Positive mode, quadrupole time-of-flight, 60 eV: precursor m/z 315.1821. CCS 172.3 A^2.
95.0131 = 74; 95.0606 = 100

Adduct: [M+H]+
Formula: C17H22N4O2
Precursor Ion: C17H23N4O2+
Fragments: 95.0606 C5H7N2+, 95.0131 C5H3O2+
Groups: amide, secondary amine, piperidine, furan, imidazole
Smiles: Cn1ccnc1CN(C(=O)c1ccoc1)C1CC12CCNCC2
